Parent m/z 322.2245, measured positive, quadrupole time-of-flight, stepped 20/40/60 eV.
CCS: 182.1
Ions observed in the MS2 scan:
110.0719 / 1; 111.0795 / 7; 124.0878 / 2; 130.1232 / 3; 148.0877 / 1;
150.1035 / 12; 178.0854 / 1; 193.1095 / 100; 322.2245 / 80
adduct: [M+H]+
formula: C16H27N5O2
smiles: CCc1nc2n(n1)CC(NC(=O)N1CCOC(C)(CC)C1)CC2
